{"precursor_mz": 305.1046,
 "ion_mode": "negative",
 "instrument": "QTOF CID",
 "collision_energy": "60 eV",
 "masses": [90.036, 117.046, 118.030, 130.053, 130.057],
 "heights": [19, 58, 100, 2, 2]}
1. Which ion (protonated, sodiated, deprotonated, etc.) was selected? [M-H]-
2. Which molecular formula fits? C17H14N4O2
3. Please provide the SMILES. c1(OCC(=O)NCc2nc3ccccc3[nH]2)ccc(C#N)cc1
